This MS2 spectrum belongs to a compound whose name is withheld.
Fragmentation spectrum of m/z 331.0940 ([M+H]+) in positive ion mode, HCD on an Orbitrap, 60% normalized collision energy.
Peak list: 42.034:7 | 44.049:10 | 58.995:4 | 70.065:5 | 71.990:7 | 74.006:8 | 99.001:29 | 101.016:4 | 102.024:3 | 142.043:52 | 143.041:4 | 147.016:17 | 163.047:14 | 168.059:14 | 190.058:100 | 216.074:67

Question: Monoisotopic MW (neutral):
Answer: 330.0875
Question: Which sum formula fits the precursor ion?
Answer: C12H14F3N6S+
Question: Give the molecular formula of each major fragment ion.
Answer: 216.074 C9H9F3N3+; 190.058 C7H7F3N3+; 168.059 C7H10N3S+; 147.016 C5H2F3N2+; 142.043 C5H8N3S+; 99.001 C3H3N2S+; 44.049 C2H6N+; 42.034 C2H4N+
Question: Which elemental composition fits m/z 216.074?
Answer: C9H9F3N3+
Question: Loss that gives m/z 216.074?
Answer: C3H5N3S
Question: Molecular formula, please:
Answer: C12H13F3N6S
Question: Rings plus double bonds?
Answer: 8
Question: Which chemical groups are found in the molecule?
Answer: piperazine, pyrimidine, trifluoromethyl
Question: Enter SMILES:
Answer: Cc1nnc(N2CCN(c3cc(C(F)(F)F)ncn3)CC2)s1
